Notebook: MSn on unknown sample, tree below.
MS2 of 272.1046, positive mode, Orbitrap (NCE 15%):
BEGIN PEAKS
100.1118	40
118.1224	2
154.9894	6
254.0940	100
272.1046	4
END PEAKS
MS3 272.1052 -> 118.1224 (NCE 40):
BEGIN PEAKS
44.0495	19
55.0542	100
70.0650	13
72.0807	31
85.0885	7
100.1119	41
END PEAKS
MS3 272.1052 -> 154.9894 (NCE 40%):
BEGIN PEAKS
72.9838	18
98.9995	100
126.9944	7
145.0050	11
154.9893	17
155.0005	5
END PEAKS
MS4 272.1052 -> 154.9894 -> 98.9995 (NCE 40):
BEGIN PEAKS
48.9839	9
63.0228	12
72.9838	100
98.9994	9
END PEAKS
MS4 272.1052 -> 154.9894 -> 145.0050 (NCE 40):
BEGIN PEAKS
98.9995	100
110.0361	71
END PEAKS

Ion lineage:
C13H19ClNO3+ -(C7H3ClO2)-> C6H16NO+
C13H19ClNO3+ -(C6H15NO)-> C7H4ClO2+ -(C2O2)-> C5H4Cl+
1. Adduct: [M+H]+
2. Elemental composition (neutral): C13H18ClNO3
3. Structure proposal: CCN(CC(C)(C)O)C(=O)c1cc(Cl)ccc1O
